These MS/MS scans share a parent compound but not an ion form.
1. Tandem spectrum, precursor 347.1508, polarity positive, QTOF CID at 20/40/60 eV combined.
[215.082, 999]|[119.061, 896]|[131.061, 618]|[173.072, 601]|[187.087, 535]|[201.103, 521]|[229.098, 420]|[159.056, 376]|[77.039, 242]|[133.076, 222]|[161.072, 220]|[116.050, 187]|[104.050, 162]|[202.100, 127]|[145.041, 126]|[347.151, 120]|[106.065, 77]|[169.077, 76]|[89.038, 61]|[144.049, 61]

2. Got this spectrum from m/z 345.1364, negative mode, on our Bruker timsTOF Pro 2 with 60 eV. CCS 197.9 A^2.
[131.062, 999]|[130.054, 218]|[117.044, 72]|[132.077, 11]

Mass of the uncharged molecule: 346.1435 from 347.1508 as [M+H]+; 346.1437 from 345.1364 as [M-H]-.
Q: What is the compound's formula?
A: C20H18N4O2
Q: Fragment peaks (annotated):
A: from the [M+H]+ precursor, 215.082 C12H11N2O2+, 187.087 C11H11N2O+, 173.072 C10H9N2O+, 131.061 C8H7N2+, 119.061 C7H7N2+
Q: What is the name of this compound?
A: N-[4-(cyanomethyl)phenyl]-4-(3-phenyl-1,2,4-oxadiazol-5-yl)butanamide
Q: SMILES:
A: N#CCc1ccc(NC(=O)CCCc2nc(-c3ccccc3)no2)cc1
